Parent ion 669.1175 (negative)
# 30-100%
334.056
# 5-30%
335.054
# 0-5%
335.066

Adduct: [2M-H]-
Neutral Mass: 335.0628
Formula: C16H14FNO4S
Instrument: Bruker timsTOF Pro 2
Collision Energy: 20 eV
Ccs: 240.9
